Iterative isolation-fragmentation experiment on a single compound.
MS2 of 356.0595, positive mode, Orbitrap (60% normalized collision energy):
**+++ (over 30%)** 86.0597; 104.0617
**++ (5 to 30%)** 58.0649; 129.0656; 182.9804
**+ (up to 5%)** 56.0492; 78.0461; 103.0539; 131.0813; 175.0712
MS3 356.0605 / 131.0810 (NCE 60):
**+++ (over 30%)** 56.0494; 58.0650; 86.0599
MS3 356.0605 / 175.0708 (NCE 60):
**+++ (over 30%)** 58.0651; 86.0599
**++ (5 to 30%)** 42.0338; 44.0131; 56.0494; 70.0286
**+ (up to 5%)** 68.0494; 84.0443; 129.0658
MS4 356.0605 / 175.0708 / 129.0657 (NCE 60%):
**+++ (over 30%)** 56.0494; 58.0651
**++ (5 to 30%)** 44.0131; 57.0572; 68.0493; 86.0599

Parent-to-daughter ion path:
C14H19BrN3O3+, minus C9H8BrNO gives C5H11N2O2+
Ion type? [M+H]+
MolecularFormula: C14H18BrN3O3
Report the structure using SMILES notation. CC(NC(=O)N1CCOC(C(N)=O)C1)c1ccc(Br)cc1
